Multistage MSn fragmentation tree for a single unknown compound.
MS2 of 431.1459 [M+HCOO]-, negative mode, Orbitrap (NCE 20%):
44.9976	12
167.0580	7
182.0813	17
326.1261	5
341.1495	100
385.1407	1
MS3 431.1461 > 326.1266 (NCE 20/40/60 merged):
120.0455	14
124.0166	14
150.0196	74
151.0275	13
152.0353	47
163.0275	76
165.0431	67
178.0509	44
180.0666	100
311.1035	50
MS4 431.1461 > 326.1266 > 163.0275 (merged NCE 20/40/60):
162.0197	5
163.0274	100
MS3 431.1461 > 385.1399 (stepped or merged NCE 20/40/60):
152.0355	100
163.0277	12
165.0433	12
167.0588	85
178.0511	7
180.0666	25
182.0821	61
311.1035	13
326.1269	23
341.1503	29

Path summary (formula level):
C21H23N2O8- -(CH2O2)-> C20H21N2O6-
- Best-fit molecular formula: C20H22N2O6
- Tentative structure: COc1cc(N2CC(CNC(=O)c3ccccc3)OC2=O)cc(OC)c1OC
